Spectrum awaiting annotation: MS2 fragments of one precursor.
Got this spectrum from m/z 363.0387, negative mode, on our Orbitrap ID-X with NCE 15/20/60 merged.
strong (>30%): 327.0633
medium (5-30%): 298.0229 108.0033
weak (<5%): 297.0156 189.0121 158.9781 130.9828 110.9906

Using [M+Cl]-, the arithmetic 363.0387 - 34.9694 gives 328.0693 Da for M.
Mass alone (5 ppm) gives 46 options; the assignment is C17H16N2OS2, error -3.4 ppm, RDBE 11.
Observed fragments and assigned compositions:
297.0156 C15H9N2OS2-, loss of C2H7Cl
189.0121 C9H5N2OS-, loss of C8H11ClS
130.9828 C7HNS-, loss of C10H15ClNOS
108.0033 C6H4S-, loss of C11H12ClN2OS
Substructures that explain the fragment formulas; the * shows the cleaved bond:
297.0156 *Sc1cccc(C(=O)Nc2ccc3nc(C)sc3c2)c1
189.0121 *C(=O)Nc1ccc2nc(C)sc2c1
130.9828 *c1ccc2nc(*)sc2c1
108.0033 *Sc1cccc(*)c1
Taken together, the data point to c12cc(NC(=O)c3cccc(SCC)c3)ccc1nc(C)s2 (C17H16N2OS2).
